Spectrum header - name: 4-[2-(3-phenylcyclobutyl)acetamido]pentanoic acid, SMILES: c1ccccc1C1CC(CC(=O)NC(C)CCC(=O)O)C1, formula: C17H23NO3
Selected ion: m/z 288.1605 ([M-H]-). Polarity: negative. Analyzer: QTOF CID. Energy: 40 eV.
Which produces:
BIG PEAKS [> 30 %]: 116.0723 | MID-SIZE PEAKS [5–30 %]: 98.0615 188.1077 | SMALL PEAKS [≤ 5 %]: 82.0304 138.0919 140.1080 244.1719
CCS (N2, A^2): 173.9
